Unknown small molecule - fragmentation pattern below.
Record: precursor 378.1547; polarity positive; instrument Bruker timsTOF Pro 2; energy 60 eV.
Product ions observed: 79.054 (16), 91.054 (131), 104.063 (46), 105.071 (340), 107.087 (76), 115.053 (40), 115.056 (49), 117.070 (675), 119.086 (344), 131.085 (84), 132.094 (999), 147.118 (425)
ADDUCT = [M+H]+
FORMULA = C20H24FNO3S
SMILES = CC(C(=O)Nc1ccccc1F)S(=O)(=O)Cc1ccc(C(C)(C)C)cc1
